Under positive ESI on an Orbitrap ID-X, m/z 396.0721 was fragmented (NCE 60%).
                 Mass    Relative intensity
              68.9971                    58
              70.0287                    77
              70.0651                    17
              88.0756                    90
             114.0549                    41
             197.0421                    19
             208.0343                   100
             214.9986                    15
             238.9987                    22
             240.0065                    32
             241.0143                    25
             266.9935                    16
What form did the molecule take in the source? [M+H]+
Neutral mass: 395.0650
Fragmentation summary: 214.9986 C12H7S2+, 88.0756 C4H10NO+, 70.0651 C4H8N+, 70.0287 C3H4NO+
m/z 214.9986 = C12H7S2+
Which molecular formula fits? C21H17NO3S2
Give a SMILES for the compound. O=c1cc(-c2cccc3c2Sc2ccccc2S3)oc(N2CCOCC2)c1
